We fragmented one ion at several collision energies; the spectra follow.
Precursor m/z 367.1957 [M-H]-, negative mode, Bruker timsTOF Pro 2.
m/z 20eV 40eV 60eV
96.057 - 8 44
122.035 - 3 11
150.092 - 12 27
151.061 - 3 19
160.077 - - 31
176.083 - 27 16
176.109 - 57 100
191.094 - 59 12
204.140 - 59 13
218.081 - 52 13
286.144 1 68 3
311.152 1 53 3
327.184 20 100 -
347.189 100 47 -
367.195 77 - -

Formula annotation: C18H26F2N4O2. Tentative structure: C1(C(=O)NC2CC(C)N(c3cnn(C)c3)C2=O)CC(F)(F)CCC1(C)C.
